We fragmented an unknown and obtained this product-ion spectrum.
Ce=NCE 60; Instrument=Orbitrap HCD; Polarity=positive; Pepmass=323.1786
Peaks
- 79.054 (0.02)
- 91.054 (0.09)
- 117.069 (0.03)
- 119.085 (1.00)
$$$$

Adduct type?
[M+H]+
Which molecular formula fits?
C17H26N2O2S
Translate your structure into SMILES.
Cc1ccc(C)c(CN2CCCC(NS(=O)(=O)C3CC3)C2)c1
